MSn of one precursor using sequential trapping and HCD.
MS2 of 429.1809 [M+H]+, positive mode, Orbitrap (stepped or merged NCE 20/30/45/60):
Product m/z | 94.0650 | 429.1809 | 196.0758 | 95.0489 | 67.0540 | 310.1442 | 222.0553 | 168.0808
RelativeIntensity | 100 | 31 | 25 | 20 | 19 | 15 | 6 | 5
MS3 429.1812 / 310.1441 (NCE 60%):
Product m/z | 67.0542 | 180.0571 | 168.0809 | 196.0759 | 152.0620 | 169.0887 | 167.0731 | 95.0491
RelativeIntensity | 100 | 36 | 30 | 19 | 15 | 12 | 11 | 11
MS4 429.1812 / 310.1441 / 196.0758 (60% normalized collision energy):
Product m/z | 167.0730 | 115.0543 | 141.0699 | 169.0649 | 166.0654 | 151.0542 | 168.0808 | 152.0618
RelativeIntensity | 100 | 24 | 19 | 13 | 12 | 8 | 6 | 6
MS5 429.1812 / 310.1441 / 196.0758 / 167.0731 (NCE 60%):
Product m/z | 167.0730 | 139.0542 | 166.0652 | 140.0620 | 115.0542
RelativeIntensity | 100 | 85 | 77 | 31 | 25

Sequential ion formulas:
C26H25N2O4+, minus C7H5NO gives C19H20NO3+, minus C6H10O2 gives C13H10NO+, minus CHO gives C12H9N+
1. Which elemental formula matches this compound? C26H24N2O4
2. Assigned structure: O=C(Nc1ccccc1)Nc1ccc(-c2ccc(C(=O)C3CCCC3C(=O)O)cc2)cc1
